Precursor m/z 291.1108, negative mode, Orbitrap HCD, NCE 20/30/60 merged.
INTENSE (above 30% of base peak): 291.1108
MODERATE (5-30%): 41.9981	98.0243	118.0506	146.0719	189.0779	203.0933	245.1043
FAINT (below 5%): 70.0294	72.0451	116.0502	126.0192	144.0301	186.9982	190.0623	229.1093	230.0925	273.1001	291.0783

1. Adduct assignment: [M-H]-
2. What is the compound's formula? C13H16N4O4
3. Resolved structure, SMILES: Cc1cc2ncc(C(=O)NCC(C)(O)C(=O)O)c(C)n2n1
